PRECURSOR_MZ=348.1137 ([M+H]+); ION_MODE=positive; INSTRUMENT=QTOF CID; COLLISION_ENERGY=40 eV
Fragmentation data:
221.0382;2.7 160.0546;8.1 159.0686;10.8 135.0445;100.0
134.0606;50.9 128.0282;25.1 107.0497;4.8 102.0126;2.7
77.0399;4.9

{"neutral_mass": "347.1052", "formula": "C15H17N5O3S", "precursor_ion": "C15H18N5O3S+", "diagnostic_ions": "77.0399 = phenyl", "groups": "methoxy; thioether; benzene ring", "smiles": "c1(CSc2nncn2CCOC)noc(-c2ccc(OC)cc2)n1"}
